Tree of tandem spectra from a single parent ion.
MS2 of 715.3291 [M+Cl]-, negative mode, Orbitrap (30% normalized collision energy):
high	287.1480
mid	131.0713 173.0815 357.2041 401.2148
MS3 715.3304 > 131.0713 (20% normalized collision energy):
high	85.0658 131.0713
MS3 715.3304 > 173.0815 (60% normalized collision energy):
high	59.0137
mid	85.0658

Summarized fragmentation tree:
C32H56ClO15- -(C26H45ClO12)-> C6H11O3-
C32H56ClO15- -(C24H43ClO11)-> C8H13O4-
{"formula": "C32H56O15", "smiles": "CCC(C)C(OC(C)=O)C(=O)OC(C(=O)OC(C(=O)OC(C(=O)OCC(O)C(O)C(O)C(O)CO)C(C)CC)C(C)CC)C(C)CC"}
